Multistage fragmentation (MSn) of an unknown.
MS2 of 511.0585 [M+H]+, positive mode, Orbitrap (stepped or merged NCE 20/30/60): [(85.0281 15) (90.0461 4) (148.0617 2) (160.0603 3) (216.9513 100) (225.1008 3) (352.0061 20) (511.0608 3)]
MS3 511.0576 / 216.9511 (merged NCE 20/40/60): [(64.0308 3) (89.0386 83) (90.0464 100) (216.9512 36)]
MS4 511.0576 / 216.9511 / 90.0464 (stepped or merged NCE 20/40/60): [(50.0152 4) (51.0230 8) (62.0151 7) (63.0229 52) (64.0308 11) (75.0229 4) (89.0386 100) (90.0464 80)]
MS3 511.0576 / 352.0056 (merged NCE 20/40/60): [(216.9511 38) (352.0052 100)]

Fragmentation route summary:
C18H20IN6O4+, minus C11H14N6O4 gives C7H6I+, minus I gives C7H6+
C18H20IN6O4+, minus C6H9NO4 gives C12H11IN5+
Q: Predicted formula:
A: C18H19IN6O4
Q: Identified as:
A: Ib-meca
Q: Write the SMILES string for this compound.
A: CNC(=O)C1OC(n2cnc3c(NCc4cccc(I)c4)ncnc32)C(O)C1O
